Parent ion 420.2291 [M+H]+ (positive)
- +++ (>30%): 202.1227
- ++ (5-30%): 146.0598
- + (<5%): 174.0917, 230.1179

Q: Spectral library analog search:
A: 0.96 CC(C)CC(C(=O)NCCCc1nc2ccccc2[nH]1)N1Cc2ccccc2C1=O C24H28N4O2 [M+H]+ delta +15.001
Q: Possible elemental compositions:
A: C19H34ClF4NO2 (+1.0 ppm), C23H34NO4P (-1.7 ppm), C25H29N3O3 (+2.2 ppm); 44 CHNOPSFCl formulas within 5 ppm
Q: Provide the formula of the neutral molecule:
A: C25H29N3O3
Q: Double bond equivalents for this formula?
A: 13
Q: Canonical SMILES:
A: COc1ccc2[nH]cc(CCNC(=O)C(CC(C)C)N3Cc4ccccc4C3=O)c2c1
Q: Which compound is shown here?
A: EiM08-27871
Q: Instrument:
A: Orbitrap ID-X
Q: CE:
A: NCE 30%
